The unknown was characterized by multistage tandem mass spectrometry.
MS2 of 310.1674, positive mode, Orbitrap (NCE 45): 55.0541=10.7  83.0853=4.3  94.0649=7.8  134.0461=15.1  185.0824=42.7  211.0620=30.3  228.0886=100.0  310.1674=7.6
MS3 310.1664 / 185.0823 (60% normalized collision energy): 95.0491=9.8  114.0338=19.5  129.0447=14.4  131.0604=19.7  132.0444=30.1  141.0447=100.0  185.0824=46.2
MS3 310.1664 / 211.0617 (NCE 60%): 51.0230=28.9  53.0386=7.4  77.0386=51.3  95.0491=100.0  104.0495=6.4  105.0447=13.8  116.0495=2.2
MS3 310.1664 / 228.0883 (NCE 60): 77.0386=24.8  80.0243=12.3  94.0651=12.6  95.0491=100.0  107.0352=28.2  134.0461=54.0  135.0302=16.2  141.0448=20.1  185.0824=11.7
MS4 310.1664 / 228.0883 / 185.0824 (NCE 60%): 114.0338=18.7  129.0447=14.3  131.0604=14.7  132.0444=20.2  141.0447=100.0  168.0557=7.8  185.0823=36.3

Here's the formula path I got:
C17H20N5O+, minus C7H11NO gives C10H9N4+
C17H20N5O+, minus C6H13N gives C11H7N4O+
C17H20N5O+, minus C6H10 gives C11H10N5O+, minus CHNO gives C10H9N4+
adduct	[M+H]+
formula	C17H19N5O
smiles	c1ccc(Oc2nc(NC3CCCCC3)c3[nH]cnc3n2)cc1
